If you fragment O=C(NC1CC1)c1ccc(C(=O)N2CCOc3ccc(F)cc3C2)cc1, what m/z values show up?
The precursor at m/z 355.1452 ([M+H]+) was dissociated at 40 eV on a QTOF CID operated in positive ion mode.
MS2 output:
77.0392 13
104.0261 29
105.0339 70
115.0547 12
132.0211 19
160.0761 73
188.0709 100
CCS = 189.1
